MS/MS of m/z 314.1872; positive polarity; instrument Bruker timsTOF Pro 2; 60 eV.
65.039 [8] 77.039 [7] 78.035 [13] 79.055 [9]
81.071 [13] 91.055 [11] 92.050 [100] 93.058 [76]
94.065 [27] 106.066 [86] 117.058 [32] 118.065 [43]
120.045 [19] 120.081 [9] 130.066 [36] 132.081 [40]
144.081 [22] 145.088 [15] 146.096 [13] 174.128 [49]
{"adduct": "[M+H]+", "neutral_mass": "313.1790", "candidate_formulas": "C15H24FN3O3 (-0.8 ppm), C9H25FN7O2P (+2.5 ppm), C18H23N3O2 (+2.9 ppm), C8H24FN9OS (-3.0 ppm), C15H27ClF3N (+4.8 ppm); 26 CHNOPSFCl formulas within 10 ppm", "formula": "C18H23N3O2", "fragments": "174.128 C12H16N+; 118.065 C8H8N+; 106.066 C7H8N+; 93.058 C6H7N+; 92.050 C6H6N+", "groups": "amide; pyridine", "name": "2-cyclohexyl-N-[(5-methyl-1,2-oxazol-3-yl)methyl]-2-(pyridin-3-yl)acetamide", "smiles": "Cc1cc(CNC(=O)C(c2cccnc2)C2CCCCC2)no1"}
